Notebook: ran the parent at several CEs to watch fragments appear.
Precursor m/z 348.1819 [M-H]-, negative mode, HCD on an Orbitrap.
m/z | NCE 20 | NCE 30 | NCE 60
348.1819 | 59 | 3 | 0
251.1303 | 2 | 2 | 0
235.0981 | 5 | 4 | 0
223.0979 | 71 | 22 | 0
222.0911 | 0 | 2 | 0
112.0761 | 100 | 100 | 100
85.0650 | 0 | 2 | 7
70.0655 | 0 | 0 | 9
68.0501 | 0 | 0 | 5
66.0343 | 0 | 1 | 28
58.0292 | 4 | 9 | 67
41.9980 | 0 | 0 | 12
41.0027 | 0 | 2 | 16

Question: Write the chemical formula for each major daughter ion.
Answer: 223.0979 C13H11N4-; 112.0761 C6H10NO-; 66.0343 C4H4N-; 58.0292 C2H4NO-; 41.9980 CNO-; 41.0027 C2HO-
Question: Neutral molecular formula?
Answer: C20H23N5O
Question: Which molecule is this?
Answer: N-(CYCLOPROPYLMETHYL)-3-{[2-(4-METHYLPHENYL)IMIDAZO[1,2-A]PYRAZIN-3-YL]AMINO}PROPANAMIDE
Question: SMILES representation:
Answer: Cc1ccc(-c2nc3cnccn3c2NCCC(=O)NCC2CC2)cc1
